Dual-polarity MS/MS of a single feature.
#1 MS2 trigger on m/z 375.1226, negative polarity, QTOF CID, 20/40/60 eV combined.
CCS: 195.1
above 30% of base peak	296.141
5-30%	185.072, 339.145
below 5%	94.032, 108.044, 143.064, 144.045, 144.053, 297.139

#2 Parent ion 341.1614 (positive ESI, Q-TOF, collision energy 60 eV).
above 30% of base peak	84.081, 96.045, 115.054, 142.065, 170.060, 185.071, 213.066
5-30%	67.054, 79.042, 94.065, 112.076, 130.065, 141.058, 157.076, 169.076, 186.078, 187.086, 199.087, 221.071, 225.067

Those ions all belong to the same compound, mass 340.1532 from 375.1226 as [M+Cl]-, 340.1541 from 341.1614 as [M+H]+.
Which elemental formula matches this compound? C18H20N4O3. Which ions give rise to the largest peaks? from the [M+H]+ precursor, 213.066 C12H9N2O2+, 185.071 C11H9N2O+, 170.060 C11H8NO+, 96.045 C5H6NO+, 84.081 C5H10N+. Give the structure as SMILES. c1(Oc2ccncc2)cccc(NC(=O)C2CCCN(C(N)=O)C2)c1. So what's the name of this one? N3-[3-(pyridin-4-yloxy)phenyl]piperidine-1,3-dicarboxamide.
